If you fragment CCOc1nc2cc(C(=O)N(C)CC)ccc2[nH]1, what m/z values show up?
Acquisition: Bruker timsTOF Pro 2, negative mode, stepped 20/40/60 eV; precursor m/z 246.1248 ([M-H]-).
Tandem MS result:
131.025 103
132.034 425
188.046 80
190.062 65
202.062 81
217.086 411
218.094 999
246.125 358
